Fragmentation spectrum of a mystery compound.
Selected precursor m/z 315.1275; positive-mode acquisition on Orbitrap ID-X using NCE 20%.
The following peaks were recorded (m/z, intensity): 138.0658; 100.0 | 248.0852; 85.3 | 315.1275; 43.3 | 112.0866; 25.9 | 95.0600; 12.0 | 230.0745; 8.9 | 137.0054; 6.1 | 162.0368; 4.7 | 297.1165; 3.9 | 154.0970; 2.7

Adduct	[M+H]+
Neutral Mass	314.1201
Precursor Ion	C16H19N4OS+
Fragments	248.0852 C12H14N3OS+, 230.0745 C12H12N3S+, 138.0658 C6H8N3O+, 112.0866 C5H10N3+, 95.0600 C5H7N2+
Formula	C16H18N4OS
Rdbe	10
Groups	amide; thiophene; imidazole
Smiles	O=C(CC(c1ccsc1)n1cccc1)NCCc1cnc[nH]1
